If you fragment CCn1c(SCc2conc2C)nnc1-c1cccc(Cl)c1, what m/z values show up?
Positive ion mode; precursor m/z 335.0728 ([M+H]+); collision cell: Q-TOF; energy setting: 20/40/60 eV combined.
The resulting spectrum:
138.0109 39
212.0045 52 C8H7ClN3S+
238.0199 64 C10H9ClN3S+
240.0358 100 C10H11ClN3S+
241.0337 21
335.0732 100 C15H16ClN4OS+
CCS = 178.2
